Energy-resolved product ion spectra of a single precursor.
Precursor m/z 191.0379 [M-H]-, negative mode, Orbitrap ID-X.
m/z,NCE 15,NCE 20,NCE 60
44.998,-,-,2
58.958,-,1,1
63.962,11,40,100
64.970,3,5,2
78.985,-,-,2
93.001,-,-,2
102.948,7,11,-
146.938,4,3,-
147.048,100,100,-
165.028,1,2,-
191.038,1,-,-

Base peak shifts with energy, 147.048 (C6H11O2S-) first, then 63.962 (O2S-) at the top of the ramp.
FORMULA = C7H12O4S
SMILES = O=C(O)C1CCCCCS1(=O)=O
NAME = 1,1-Dioxothiepane-2-carboxylic acid
